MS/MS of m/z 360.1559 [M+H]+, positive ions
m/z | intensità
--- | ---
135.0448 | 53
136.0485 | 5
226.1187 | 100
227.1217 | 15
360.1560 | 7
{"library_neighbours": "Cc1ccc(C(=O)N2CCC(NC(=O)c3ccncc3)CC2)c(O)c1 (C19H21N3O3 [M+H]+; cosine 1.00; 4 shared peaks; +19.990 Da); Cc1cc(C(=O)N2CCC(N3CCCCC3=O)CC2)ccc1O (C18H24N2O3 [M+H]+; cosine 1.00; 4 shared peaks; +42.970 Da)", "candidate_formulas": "C18H21N3O5 (+1.4 ppm), C16H26NO6P (-3.2 ppm), C9H20F3N9OS (+6.3 ppm), C21H23F2NS (-9.2 ppm), C20H23FNO2P (+10.0 ppm); 71 CHNOPSFCl formulas within 10 ppm", "formula": "C18H21N3O5", "fragments": "226.1187 C10H16N3O3+, 135.0448 C8H7O2+", "groups": "amide, imide, phenol, benzene ring, piperazine", "smiles": "Cc1ccc(C(=O)N2CCN(C(=O)CN3C(=O)CCC3=O)CC2)c(O)c1", "instrument": "Bruker timsTOF Pro 2", "collision_energy": "20 eV", "ccs": "178.7"}
